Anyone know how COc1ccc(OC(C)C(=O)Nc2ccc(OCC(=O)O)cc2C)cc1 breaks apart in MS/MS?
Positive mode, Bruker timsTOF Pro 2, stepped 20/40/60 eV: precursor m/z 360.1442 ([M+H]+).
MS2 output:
(122.061 33)|(132.081 25)|(151.076 100)|(162.092 26)|(178.087 29)|(180.066 79)|(182.081 23)|(190.087 74)|(208.061 28)|(237.100 56)|(360.145 33)
Collision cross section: 193.3
